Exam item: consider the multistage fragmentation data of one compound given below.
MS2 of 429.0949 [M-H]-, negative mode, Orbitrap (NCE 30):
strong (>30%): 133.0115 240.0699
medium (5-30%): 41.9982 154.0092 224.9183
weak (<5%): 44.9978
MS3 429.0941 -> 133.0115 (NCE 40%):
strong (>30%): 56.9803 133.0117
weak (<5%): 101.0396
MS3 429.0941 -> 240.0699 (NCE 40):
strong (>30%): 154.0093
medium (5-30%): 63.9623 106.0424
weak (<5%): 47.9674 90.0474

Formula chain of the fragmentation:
C21H21N2O4S2- -(C13H16N2O4S)-> C8H5S-
C21H21N2O4S2- -(C10H7NOS)-> C11H14NO3S-
Q: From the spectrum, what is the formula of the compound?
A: C21H22N2O4S2
Q: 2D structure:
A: O=C(NCCc1ccc(S(=O)(=O)N2CCOCC2)cc1)c1cc2ccccc2s1
